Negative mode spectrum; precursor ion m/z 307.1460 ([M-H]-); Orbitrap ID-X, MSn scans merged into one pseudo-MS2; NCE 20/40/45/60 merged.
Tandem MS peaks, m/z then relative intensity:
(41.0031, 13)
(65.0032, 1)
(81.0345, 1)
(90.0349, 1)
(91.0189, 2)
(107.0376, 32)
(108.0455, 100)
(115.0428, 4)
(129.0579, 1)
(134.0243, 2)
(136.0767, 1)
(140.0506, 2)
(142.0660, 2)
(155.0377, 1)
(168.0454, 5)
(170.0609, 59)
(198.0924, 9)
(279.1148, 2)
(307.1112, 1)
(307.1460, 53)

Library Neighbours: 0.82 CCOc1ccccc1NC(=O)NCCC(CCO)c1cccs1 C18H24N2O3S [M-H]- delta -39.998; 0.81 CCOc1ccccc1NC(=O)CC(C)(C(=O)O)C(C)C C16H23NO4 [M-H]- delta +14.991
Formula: C19H20N2O2
Precursor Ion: C19H19N2O2-
Fragments: 170.0609 C11H8NO-, 168.0454 C11H6NO-, 108.0455 C6H6NO-, 107.0376 C6H5NO-, 41.0031 C2HO-
Rdbe: 11
Name: N-(2-ETHOXYPHENYL)-3-(1H-INDOL-4-YL)PROPANAMIDE
Smiles: CCOc1ccccc1NC(=O)CCc1cccc2[nH]ccc12
